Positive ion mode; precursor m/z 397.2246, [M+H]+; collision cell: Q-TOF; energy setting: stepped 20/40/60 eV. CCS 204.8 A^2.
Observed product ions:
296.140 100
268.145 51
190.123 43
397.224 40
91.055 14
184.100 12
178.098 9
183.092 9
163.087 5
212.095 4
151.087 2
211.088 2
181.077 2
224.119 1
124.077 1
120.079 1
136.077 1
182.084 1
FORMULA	C22H28N4O3
SMILES	O=C(Nc1ccc(N2CCOCC2)cn1)C(c1ccccc1)N1CCC(O)CC1
